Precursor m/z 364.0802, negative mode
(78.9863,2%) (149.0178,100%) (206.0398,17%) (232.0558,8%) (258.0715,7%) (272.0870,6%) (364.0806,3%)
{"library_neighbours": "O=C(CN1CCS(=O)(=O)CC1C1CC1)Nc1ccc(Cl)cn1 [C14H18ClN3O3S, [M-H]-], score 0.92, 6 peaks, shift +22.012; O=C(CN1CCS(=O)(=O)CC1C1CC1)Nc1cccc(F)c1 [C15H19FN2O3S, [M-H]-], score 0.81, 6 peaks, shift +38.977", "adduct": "[M-H]-", "formula": "C16H19N3O3S2", "fragments": "272.0870 C14H14N3OS-, 258.0715 C13H12N3OS-, 232.0558 C11H10N3OS-, 206.0398 C9H8N3OS-, 149.0178 C7H5N2S-", "smiles": "O=C(CN1CCS(=O)(=O)CC1C1CC1)Nc1nc2ccccc2s1", "instrument": "Bruker timsTOF Pro 2", "collision_energy": "40 eV", "ccs": "186.6"}
